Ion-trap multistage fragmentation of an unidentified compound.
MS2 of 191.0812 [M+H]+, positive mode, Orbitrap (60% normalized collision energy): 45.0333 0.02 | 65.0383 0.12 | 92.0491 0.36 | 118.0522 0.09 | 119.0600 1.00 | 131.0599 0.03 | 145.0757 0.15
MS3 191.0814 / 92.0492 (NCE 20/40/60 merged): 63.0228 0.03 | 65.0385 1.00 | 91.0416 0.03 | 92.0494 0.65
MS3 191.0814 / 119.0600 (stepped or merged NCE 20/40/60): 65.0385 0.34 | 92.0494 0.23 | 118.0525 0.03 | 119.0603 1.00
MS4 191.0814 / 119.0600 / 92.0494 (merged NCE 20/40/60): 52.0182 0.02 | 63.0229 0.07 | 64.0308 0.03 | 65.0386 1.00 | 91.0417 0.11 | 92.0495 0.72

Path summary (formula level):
C10H11N2O2+, minus C3H4O2 gives C7H7N2+, minus CHN gives C6H6N+
- Proposed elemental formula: C10H10N2O2
- Compound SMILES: CC(C(=O)O)n1cnc2ccccc21
- State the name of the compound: 2-(1H-benzimidazol-1-yl)propanoic acid
